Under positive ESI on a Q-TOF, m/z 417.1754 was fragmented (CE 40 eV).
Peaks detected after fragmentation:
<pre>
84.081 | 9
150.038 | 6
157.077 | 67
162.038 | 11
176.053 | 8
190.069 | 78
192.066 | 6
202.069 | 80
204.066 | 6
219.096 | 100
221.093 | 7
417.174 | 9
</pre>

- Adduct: [M+H]+
- State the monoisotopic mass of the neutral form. 416.1671
- Calculated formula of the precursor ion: C24H25N4OS+
- Annotate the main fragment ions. 219.096 C12H15N2S+, 202.069 C12H12NS+, 190.069 C11H12NS+, 162.038 C9H8NS+, 157.077 C10H9N2+
- What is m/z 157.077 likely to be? C10H9N2+
- Neutral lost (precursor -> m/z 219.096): C12H10N2O
- Fingerprint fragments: 84.081 = tetrahydropyridinium (piperidine type)
- Molecular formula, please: C24H24N4OS
- Equivalents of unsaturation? 15
- Which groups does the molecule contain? amide, benzene ring, piperidine, pyrazole, thiazole
- Canonical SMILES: O=C(CCc1cnn(-c2ccccc2)c1)N1CCCC(c2nc3ccccc3s2)C1
- Identify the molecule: 1-[3-(1,3-benzothiazol-2-yl)piperidin-1-yl]-3-(1-phenyl-1H-pyrazol-4-yl)propan-1-one
